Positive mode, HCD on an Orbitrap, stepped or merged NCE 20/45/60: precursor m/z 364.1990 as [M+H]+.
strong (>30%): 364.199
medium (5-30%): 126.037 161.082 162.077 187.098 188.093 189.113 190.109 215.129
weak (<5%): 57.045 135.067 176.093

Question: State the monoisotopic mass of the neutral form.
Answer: 363.1920
Question: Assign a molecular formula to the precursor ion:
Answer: C18H22N9+
Question: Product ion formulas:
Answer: 215.129 C12H15N4+; 189.113 C10H13N4+; 188.093 C9H10N5+
Question: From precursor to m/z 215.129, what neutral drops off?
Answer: C6H7N5
Question: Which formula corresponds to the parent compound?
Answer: C18H21N9
Question: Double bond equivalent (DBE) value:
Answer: 13
Question: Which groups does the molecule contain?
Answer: aniline nitrogen; pyrazole
Question: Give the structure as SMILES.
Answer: Cc1cc2c(N3CCCN(c4ccc5nnc(C)n5n4)CC3)nccn2n1
